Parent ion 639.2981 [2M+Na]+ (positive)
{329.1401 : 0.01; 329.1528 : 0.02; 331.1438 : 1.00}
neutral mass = 308.1536
formula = C16H21FN2O3
instrument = Bruker timsTOF Pro 2
collision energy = 20 eV
ccs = 246.3
